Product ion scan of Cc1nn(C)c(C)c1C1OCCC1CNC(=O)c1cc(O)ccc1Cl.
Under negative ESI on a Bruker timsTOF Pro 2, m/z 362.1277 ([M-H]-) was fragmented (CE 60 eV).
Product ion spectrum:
90.0360; 0.045 <C6H4N->
91.0192; 0.170 <C6H3O->
92.0267; 0.519
93.0355; 0.304 <C6H5O->
107.0378; 0.047
107.0627; 0.044
118.0294; 1.000 <C7H4NO->
121.0288; 0.051 <C7H5O2->
122.0485; 0.172
126.9953; 0.050 <C6H4ClO->
133.0166; 0.215
135.0435; 0.038 <C8H7O2->
137.0718; 0.104 <C7H9N2O->
144.0449; 0.081 <C9H6NO->
146.0243; 0.363 <C8H4NO2->
147.0318; 0.079
158.0630; 0.085 <C10H8NO->
159.0300; 0.025
160.0745; 0.025
173.0474; 0.027
Ion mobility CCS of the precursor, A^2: 183.1
